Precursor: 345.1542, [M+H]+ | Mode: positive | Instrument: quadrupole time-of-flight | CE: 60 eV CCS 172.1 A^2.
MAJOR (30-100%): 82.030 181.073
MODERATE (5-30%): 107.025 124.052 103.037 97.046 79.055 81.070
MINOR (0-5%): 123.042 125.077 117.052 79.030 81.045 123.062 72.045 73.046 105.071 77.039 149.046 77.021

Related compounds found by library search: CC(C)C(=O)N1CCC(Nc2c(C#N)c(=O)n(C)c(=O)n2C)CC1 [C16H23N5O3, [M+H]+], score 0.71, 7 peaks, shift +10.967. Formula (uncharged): C15H19F3N4O2. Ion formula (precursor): C15H20F3N4O2+. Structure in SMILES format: Cn1c(NC2CCCCC2CC(F)(F)F)c(C#N)c(=O)n(C)c1=O.
